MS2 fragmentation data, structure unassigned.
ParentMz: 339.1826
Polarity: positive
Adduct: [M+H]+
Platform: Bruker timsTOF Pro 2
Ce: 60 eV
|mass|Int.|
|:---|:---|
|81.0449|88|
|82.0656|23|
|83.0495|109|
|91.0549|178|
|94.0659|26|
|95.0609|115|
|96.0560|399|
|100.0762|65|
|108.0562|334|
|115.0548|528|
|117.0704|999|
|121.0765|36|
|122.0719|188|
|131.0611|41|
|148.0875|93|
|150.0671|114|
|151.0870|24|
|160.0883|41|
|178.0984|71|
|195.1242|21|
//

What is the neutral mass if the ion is [M+H]+? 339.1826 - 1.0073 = 338.1753 Da.
36 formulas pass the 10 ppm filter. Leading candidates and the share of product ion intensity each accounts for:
C16H23FN4O3 -0.3 ppm, 100%
C19H22N4O2 +3.1 ppm, 100%
C14H23ClN8 +5.6 ppm, 95%
C16H26N4O2S -6.9 ppm, 100%
C12H19FN10O +7.7 ppm, 100%
Coverage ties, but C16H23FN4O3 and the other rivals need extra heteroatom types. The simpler C19H22N4O2 is right (+3.1 ppm; RDBE 11).
Fragment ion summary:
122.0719 C6H8N3+, loss of C13H15NO2
117.0704 C9H9+, loss of C10H14N4O2
115.0548 C9H7+, loss of C10H16N4O2
108.0562 C5H6N3+, loss of C14H17NO2
96.0560 C4H6N3+, loss of C15H17NO2
The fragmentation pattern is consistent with O=C(NC1CCOCC1Nc1ccncn1)C1Cc2ccccc2C1, formula C19H22N4O2.
